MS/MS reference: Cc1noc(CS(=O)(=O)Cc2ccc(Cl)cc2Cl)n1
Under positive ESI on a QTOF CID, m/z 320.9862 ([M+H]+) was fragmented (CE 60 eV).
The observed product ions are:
Tall, > 30 %: 122.9998 158.9767. Medium, 5–30 %: 89.0385 99.0002 124.0072.
